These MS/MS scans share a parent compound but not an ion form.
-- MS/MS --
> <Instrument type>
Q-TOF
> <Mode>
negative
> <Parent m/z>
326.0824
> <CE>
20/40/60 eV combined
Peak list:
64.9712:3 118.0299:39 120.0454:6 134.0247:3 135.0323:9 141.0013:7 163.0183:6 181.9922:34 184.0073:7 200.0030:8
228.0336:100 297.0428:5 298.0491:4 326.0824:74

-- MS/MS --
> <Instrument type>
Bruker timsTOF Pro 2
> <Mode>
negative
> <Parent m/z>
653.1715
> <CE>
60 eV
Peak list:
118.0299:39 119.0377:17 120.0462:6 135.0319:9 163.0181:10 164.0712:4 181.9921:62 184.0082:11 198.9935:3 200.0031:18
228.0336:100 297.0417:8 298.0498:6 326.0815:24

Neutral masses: 327.0897 from 326.0824 as [M-H]-; 327.0894 from 653.1715 as [2M-H]-.
FORMULA	C13H17N3O5S
FRAGMENTS	from the [M-H]- precursor, 228.0336 C9H10NO4S-, 200.0030 C7H6NO4S-, 181.9922 C7H4NO3S-, 135.0323 C7H5NO2-, 118.0299 C7H4NO-
SMILES	CCONC(=O)c1cccc(S(=O)(=O)N2CCNC(=O)C2)c1
